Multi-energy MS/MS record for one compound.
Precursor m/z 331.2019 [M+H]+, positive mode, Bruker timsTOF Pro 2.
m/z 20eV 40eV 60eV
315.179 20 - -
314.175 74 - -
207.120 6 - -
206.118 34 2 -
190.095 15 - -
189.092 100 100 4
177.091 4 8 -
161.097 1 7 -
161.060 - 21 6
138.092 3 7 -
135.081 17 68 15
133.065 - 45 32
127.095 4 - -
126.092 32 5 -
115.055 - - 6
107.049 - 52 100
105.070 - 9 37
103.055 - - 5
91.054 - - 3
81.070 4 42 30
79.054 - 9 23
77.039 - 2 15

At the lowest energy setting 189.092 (C12H13O2+) is the base peak; at the highest, 107.049 (C7H7O+) is.
Formula	C19H26N2O3
Smiles	C1=CCCC(C(=O)NCC(Cc2ccc(OCC)cc2)C(N)=O)C1
